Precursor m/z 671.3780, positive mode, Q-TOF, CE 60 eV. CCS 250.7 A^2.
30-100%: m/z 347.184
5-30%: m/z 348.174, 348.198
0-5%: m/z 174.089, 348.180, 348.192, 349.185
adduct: [2M+Na]+
formula: C19H24N4O
fragments: 347.184 C19H24N4NaO+
smiles: Cn1nccc1CCNC(=O)NC1CC2CCCc3cccc1c32
